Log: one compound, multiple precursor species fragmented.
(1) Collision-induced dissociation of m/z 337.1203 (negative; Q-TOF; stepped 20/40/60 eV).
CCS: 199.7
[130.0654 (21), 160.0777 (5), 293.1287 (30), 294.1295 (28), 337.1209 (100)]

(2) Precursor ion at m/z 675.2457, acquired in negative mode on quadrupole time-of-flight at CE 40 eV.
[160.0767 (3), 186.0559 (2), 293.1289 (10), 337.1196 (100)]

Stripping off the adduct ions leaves 338.1276 from 337.1203 as [M-H]-; 338.1265 from 675.2457 as [2M-H]-.
Formula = C19H18N2O4
Fragments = from the [M-H]- precursor, 293.1287 C18H17N2O2-, 160.0777 C10H10NO-, 130.0654 C9H8N-
Name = 3-{[(1-methyl-2-oxo-1,2,3,4-tetrahydroquinolin-4-yl)formamido]methyl}benzoic acid
Smiles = N1(C)C(=O)CC(C(=O)NCc2cccc(C(=O)O)c2)c2ccccc21
